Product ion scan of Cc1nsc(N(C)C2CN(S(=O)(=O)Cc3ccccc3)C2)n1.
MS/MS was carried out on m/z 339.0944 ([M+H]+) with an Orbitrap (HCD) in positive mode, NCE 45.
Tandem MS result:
56.049 / 204 C3H6N+
91.054 / 649 C7H7+
102.001 / 60 C3H4NOS+
113.017 / 85 C4H5N2S+
114.025 / 57 C4H6N2S+
129.035 / 63 C4H7N3S+
130.043 / 38 C4H8N3S+
148.043 / 46 C5H10NO2S+
154.043 / 1000 C6H8N3S+
155.051 / 739 C6H9N3S+
157.079 / 29
164.028 / 352 C7H6N3S+
165.036 / 23 C7H7N3S+
175.033 / 33 C9H7N2S+
176.028 / 45
183.070 / 66 C7H11N4S+
190.043 / 329
191.051 / 90
231.037 / 590 C7H11N4OS2+
339.095 / 58 C14H19N4O2S2+
